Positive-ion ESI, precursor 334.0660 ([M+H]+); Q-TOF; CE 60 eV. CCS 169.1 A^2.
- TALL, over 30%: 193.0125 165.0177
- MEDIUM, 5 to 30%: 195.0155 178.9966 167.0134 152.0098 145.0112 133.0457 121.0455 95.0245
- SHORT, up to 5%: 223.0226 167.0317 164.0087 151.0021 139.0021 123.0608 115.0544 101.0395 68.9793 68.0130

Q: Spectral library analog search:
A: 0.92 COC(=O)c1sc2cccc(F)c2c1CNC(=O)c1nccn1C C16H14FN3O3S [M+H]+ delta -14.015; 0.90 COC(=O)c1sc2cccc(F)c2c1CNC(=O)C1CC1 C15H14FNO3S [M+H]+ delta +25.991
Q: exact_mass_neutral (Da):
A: 333.0583
Q: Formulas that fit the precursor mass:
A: C15H12FN3O3S (+1.2 ppm), C20H9F2NO2 (-4.2 ppm), C10H12F5N3O2S (+5.1 ppm); 86 CHNOPSFCl formulas within 10 ppm
Q: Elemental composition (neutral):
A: C15H12FN3O3S
Q: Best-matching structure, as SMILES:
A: C(NC(=O)c1cnc[nH]1)c1c(C(=O)OC)sc2cccc(F)c12
